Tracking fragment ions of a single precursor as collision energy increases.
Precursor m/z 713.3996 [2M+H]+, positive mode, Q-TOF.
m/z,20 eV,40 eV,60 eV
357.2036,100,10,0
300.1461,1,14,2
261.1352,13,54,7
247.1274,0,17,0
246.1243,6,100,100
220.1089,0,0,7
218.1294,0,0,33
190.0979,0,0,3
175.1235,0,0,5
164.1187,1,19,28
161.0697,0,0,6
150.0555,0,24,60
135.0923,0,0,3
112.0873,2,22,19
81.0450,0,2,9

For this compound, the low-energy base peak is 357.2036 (C18H25N6O2+) and the high-energy base peak is 246.1243 (C13H16N3O2+).
Q: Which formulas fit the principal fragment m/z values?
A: 357.2036 C18H25N6O2+; 300.1461 C15H18N5O2+; 261.1352 C13H17N4O2+; 246.1243 C13H16N3O2+; 218.1294 C12H16N3O+; 164.1187 C9H14N3+; 150.0555 C8H8NO2+; 112.0873 C5H10N3+
Q: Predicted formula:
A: C18H24N6O2
Q: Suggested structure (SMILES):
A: Cc1c(C2C(C(=O)N(C)Cc3cc[nH]n3)CC(=O)N2C2CC2)cnn1C
